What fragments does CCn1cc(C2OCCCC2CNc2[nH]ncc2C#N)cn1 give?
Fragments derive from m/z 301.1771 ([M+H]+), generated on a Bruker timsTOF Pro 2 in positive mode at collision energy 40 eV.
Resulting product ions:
67.055 74 C5H7+
94.043 68 C4H4N3+
97.074 72
107.061 102 C6H7N2+
109.077 219 C6H9N2+
121.052 938 C5H5N4+
122.049 64
135.092 368 C8H11N2+
136.101 101 C8H12N2+
147.092 97 C9H11N2+
163.122 262
181.134 999 C10H17N2O+
CCS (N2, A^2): 169.0
